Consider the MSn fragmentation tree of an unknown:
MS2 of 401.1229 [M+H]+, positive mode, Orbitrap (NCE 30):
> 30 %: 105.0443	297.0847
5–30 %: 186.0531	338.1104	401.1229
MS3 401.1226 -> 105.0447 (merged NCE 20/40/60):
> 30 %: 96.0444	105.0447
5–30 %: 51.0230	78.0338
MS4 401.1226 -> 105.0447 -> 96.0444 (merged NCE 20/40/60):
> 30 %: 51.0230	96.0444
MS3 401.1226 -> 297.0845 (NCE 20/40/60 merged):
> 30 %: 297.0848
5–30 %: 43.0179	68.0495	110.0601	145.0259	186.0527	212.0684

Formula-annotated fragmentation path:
C20H16F3N4O2+ -(C14H11F3N2O2)-> C6H5N2+
C20H16F3N4O2+ -(C6H4N2)-> C14H12F3N2O2+
Q: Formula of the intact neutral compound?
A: C20H15F3N4O2
Q: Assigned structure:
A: CC(=O)C1=C(C)N(c2cccc(C(F)(F)F)c2)C(=O)NC1c1ccc(C#N)nc1
